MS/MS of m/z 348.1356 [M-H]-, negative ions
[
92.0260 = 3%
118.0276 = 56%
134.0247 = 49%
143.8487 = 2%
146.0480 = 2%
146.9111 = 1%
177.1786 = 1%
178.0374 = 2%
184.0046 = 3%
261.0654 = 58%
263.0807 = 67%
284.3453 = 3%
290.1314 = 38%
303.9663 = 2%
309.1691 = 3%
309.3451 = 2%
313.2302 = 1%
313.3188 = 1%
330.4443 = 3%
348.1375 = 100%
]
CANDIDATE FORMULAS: C20H19N3O3 (+0.7 ppm), C14H25Cl2N5O (-2.1 ppm), C20H22ClF2N (+5.7 ppm); 65 CHNOPSFCl formulas within 10 ppm
FORMULA: C20H19N3O3
SMILES: CCNC(=O)COc1cccc(NC(=O)c2ccc3ncccc3c2)c1
INSTRUMENT: Bruker timsTOF Pro 2
COLLISION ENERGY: 20/40/60 eV combined
CCS: 206.2
